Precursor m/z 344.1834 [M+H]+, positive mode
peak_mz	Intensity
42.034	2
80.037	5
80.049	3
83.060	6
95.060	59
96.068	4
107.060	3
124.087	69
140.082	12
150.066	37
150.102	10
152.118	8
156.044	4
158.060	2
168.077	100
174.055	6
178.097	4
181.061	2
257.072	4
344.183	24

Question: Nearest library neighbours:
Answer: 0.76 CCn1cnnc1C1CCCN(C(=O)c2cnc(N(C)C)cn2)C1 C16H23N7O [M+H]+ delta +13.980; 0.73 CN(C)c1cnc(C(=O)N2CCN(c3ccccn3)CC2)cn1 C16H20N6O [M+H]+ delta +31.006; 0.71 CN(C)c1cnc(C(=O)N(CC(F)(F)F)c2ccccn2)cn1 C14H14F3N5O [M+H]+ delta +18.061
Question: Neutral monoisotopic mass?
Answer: 343.1757
Question: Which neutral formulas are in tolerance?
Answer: C13H30NO7P (+0.4 ppm), C13H30FN3O2S2 (-0.7 ppm), C16H21N7O2 (+1.3 ppm), C13H25ClF3N5 (+3.1 ppm); 19 CHNOPSFCl formulas within 5 ppm
Question: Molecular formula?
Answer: C16H21N7O2
Question: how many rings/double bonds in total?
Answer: 10
Question: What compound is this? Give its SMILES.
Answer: Cc1cc(N2CCC(NC(=O)c3cnc(N(C)C)cn3)C2=O)n(C)n1
Question: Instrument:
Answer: Orbitrap ID-X
Question: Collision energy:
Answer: NCE 20/30/60 merged
